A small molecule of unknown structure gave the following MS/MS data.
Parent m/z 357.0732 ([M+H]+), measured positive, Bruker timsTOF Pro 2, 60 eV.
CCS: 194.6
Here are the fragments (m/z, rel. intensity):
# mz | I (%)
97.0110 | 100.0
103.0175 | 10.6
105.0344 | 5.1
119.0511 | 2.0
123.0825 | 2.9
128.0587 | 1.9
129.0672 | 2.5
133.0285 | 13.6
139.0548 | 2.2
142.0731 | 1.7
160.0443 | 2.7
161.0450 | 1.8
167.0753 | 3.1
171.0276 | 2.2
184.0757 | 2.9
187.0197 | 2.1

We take [M+H]+, so the intact neutral weighs 357.0732 - 1.0073 = 356.0659 Da.
With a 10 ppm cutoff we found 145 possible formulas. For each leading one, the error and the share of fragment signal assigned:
C10H10ClFN10O2 -0.4 ppm, 100%
C11H13F4N4O3P -0.6 ppm, 100%
C18H16N2O2S2 +1.7 ppm, 100%
C10H12N8O5S +2.2 ppm, 100%
In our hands C18H16N2O2S2 and C10H12N8O5S covered the product ions equally; we went with C18H16N2O2S2 (+1.7 ppm, RDBE 12).
Main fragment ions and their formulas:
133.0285 C8H5O2+, loss of C10H12N2S2
105.0344 C7H5O+, loss of C11H12N2OS2; benzoyl
103.0175 C7H3O+, loss of C11H14N2OS2
97.0110 C5H5S+, loss of C13H12N2O2S
Confirmed: C(=O)(NCc1cccs1)c1cccc(C(=O)NCc2cccs2)c1 (C18H16N2O2S2).
